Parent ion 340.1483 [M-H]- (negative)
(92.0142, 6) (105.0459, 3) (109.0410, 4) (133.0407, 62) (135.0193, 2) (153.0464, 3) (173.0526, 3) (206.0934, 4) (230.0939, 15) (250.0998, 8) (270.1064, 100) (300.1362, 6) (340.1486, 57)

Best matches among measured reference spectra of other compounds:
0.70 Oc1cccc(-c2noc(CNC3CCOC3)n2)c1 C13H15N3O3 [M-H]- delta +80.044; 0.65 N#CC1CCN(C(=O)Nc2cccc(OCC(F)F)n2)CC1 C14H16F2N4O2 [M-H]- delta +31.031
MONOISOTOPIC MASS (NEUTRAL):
341.1551
Suggest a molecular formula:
C16H21F2N3O3
Degrees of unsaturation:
7
Predicted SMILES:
CCCC(=O)N1CCCC1C(=O)Nc1cccc(OCC(F)F)n1
MS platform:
Bruker timsTOF Pro 2
Collision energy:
stepped 20/40/60 eV
CCS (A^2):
181.0
